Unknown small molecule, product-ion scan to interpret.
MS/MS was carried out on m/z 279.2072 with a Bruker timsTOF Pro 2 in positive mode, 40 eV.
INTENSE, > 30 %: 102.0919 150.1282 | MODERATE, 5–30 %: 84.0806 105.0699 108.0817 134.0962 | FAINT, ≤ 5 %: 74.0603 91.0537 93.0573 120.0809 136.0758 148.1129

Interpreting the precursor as [M+H]+ gives M = 279.2072 - 1.0073, i.e. 278.1999 Da.
7 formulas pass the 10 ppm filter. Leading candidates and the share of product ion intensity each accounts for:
C16H26N2O2 +1.8 ppm, 100%
C13H27FN2O3 -2.3 ppm, 58%
C9H23FN8O +7.3 ppm, 87%
Of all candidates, C16H26N2O2 explains the product ions best (+1.8 ppm, RDBE 5).
Annotated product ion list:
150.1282 C10H16N+, loss of C6H11NO2
148.1129 C10H14N+, loss of C6H13NO2
136.0758 C8H10NO+, loss of C8H17NO
134.0962 C9H12N+, loss of C7H15NO2
108.0817 C7H10N+, loss of C9H17NO2
102.0919 C5H12NO+, loss of C11H15NO
84.0806 C5H10N+, loss of C11H17NO2
74.0603 C3H8NO+, loss of C13H19NO
Portions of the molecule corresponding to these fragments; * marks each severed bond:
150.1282 *Nc1c(C)cccc1C(C)C
148.1129 *Nc1c(C)cccc1C(C)C
136.0758 *C(=O)Nc1c(*)cccc1C
108.0817 *Nc1c(*)cccc1C
The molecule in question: 2-[(1-hydroxybutan-2-yl)amino]-N-[2-methyl-6-(propan-2-yl)phenyl]acetamide (C16H26N2O2), SMILES CCC(CO)NCC(=O)Nc1c(C)cccc1C(C)C.
